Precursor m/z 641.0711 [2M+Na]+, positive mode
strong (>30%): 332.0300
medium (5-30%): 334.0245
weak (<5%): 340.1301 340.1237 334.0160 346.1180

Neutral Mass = 309.0406
Formula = C13H12FN3OS2
Instrument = Bruker timsTOF Pro 2
Collision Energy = 20 eV
Ccs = 241.0
